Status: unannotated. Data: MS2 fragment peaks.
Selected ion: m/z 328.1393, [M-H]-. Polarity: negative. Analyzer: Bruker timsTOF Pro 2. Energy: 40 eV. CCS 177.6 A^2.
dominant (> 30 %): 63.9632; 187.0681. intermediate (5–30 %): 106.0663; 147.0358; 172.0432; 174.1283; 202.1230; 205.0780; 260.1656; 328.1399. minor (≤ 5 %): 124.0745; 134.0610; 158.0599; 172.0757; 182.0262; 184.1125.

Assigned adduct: [M-H]-. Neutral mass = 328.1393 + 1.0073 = 329.1466 Da.
formula_candidates=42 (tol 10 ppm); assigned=C16H24FNO3S; error=+1.5 ppm; rdbe=5
Fragment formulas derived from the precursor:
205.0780 C8H15NO3S-, loss of C8H8F
172.0432 C7H10NO2S-, loss of C9H13FO
147.0358 C5H9NO2S-, loss of C11H14FO
106.0663 C7H8N-, loss of C9H15FO3S
63.9632 O2S-, loss of C16H23FNO
The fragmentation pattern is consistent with Cc1ccc(CS(=O)(=O)NC2CC(C)(C)OC2(C)C)c(F)c1, formula C16H24FNO3S.
